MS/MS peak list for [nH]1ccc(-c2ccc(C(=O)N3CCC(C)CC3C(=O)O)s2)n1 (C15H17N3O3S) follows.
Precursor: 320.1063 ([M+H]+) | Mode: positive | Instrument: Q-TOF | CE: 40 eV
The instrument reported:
above 30% of base peak: 177.012 [C8H5N2OS+]. 5-30%: 105.045,121.011,149.018 [C7H5N2S+],179.009. below 5%: 122.008 [C6H4NS+].
CCS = 173.2
